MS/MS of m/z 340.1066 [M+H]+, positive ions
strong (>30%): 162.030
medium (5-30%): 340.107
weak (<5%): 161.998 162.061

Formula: C13H17N5O4S
Precursor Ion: C13H18N5O4S+
Smiles: [nH]1c(=O)[nH]c2ncc(C(=O)N3CCN(S(C)(=O)=O)C(C)C3)cc12
Instrument: Orbitrap ID-X
Collision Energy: NCE 20
